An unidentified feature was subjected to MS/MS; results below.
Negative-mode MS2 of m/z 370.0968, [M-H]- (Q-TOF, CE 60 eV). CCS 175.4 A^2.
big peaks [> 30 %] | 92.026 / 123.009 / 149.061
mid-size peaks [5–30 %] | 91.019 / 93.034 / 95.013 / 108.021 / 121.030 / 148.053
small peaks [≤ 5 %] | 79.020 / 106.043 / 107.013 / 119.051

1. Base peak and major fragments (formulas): 149.061 C9H9O2-; 123.009 C6H3O3-; 121.030 C7H5O2-; 108.021 C6H4O2-; 95.013 C5H3O2-; 93.034 C6H5O-; 92.026 C6H4O-; 91.019 C6H3O-
2. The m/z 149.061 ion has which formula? C9H9O2-
3. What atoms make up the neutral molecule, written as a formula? C16H21NO7S
4. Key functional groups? carboxylic acid, methoxy, sulfonamide, benzene ring, pyrrolidine
5. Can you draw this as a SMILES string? COCC1(C(=O)O)CCCN1S(=O)(=O)c1cccc2c1OCCCO2
6. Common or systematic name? 1-(3,4-dihydro-2H-1,5-benzodioxepine-6-sulfonyl)-2-(methoxymethyl)pyrrolidine-2-carboxylic acid
